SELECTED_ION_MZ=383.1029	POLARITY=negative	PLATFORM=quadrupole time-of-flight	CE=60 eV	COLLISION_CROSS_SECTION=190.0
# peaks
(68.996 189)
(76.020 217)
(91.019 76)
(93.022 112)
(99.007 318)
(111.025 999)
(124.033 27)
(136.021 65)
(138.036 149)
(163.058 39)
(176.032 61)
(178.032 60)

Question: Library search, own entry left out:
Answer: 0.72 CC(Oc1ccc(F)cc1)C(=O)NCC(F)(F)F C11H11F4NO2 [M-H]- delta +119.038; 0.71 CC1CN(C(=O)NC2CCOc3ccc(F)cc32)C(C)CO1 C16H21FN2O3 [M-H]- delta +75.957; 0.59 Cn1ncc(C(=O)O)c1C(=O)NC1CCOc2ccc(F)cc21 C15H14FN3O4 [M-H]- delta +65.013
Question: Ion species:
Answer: [M-H]-
Question: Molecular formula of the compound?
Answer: C18H16F4N2O3
Question: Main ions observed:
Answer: 111.025 C6H4FO-, 99.007 C2H2F3O-, 76.020 C5H2N-
Question: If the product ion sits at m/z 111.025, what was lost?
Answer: C12H11F3N2O2
Question: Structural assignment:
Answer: O=C(NC1CCCOc2ccc(F)cc21)c1ccc(OCC(F)(F)F)nc1
Question: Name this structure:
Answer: N-(7-fluoro-2,3,4,5-tetrahydro-1-benzoxepin-5-yl)-6-(2,2,2-trifluoroethoxy)pyridine-3-carboxamide
